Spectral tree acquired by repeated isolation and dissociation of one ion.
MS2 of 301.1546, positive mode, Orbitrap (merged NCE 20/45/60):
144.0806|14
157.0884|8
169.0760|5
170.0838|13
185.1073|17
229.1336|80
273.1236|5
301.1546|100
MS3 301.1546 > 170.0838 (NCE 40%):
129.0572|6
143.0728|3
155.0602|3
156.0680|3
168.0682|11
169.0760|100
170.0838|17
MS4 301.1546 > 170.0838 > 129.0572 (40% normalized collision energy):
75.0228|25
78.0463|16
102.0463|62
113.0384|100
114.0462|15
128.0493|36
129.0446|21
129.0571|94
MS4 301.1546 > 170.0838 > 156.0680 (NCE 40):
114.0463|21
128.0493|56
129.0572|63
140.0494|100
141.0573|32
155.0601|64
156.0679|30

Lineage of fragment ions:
C17H21N2O3+ -(C6H11O3)-> C11H10N2+ -(C2H3N)-> C9H7N+
C17H21N2O3+ -(C6H11O3)-> C11H10N2+ -(CH2)-> C10H8N2+
Question: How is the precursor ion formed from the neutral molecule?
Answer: [M+H]+
Question: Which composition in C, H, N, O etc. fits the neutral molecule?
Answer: C17H20N2O3
Question: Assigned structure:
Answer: CCOC(=O)c1cnc2ccc(C)cc2c1N1CCOCC1
Question: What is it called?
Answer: ethyl 6-methyl-4-(4-morpholinyl)-3-quinolinecarboxylate
